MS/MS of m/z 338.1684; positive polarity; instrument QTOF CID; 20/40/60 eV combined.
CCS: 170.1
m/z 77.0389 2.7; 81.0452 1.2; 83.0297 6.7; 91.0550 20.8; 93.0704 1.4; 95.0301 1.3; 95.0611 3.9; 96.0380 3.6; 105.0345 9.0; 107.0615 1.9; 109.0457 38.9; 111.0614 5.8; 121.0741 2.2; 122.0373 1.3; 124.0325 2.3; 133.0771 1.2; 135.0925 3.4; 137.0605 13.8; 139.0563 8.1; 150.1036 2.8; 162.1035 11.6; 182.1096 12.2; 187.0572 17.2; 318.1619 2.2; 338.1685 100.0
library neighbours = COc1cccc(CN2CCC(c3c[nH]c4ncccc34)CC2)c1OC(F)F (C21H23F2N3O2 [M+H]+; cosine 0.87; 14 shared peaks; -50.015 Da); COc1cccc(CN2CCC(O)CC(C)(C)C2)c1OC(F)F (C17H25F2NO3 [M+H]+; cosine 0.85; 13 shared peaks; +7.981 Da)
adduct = [M+H]+
formula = C17H21F2N3O2
precursor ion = C17H22F2N3O2+
fragments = 187.0572 C9H9F2O2+, 137.0605 C8H9O2+
groups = methoxy, tertiary amine, benzene ring, piperidine, pyrazole
smiles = COc1cccc(CN2CCC(c3ccn[nH]3)CC2)c1OC(F)F
name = 1-{[2-(difluoromethoxy)-3-methoxyphenyl]methyl}-4-(1H-pyrazol-5-yl)piperidine
